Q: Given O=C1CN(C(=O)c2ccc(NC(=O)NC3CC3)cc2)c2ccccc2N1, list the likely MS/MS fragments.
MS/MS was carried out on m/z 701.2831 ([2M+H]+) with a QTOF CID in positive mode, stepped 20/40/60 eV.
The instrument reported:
strong: 351.146
medium: 203.082 / 120.045
weak: 294.087 / 146.024
Ion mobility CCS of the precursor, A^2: 255.4
